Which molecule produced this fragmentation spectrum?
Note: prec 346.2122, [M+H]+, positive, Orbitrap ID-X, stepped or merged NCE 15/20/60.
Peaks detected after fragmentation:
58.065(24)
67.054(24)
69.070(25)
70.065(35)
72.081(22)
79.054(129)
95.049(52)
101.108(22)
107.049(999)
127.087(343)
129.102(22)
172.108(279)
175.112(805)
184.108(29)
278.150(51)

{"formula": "C19H27N3O3", "smiles": "CC1CN(C(=O)NCc2ccccc2OC2CCCC2)CC(=O)N1C"}
